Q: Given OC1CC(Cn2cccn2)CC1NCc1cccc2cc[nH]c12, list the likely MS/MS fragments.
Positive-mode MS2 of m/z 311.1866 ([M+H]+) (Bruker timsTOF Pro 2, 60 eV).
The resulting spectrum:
strong (>30%): 130.066 [C9H8N+]
medium (5-30%): 77.040 [C6H5+] 103.055
weak (<5%): 128.050 [C9H6N+]
Collision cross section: 172.6
